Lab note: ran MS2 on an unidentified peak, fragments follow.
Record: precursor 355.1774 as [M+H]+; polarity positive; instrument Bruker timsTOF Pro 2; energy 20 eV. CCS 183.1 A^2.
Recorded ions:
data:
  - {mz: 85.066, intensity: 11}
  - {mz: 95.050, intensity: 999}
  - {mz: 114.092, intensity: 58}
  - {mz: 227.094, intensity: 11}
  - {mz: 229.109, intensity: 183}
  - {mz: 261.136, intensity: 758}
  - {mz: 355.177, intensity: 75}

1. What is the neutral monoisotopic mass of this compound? 354.1692
2. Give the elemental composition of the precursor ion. C19H23N4O3+
3. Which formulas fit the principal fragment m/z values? 261.136 C13H17N4O2+; 229.109 C12H13N4O+; 114.092 C6H12NO+; 95.050 C6H7O+
4. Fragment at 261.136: C13H17N4O2+
5. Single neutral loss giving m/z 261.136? C6H6O
6. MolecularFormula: C19H22N4O3
7. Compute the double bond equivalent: 11
8. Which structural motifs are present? methoxy, tertiary amine, pyridine, piperidine, furan
9. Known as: 2-(5-{4-methoxy-1-[(5-methylfuran-2-yl)methyl]piperidin-4-yl}-1,2,4-oxadiazol-3-yl)pyridine
10. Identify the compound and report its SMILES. c1(CN2CCC(OC)(c3nc(-c4ccccn4)no3)CC2)ccc(C)o1
